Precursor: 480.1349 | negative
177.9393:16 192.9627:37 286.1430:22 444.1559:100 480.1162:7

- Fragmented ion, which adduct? [M+Cl]-
- Formulas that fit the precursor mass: C24H28ClNO5 (-0.2 ppm), C13H27N5O12 (-0.3 ppm), C20H26F3N3O3S (+1.8 ppm), C11H27ClF3N7O6 (-1.9 ppm), C16H26F3N3O8 (-3.8 ppm); 97 CHNOPSFCl formulas within 5 ppm
- Molecular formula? C24H28ClNO5
- SMILES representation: COc1cc(C2C(C(=O)OC3CCCCC3)=C(C)NC3=C2C(=O)CCC3)cc(Cl)c1O
- Which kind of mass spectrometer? Orbitrap ID-X
- Collision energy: NCE 15%
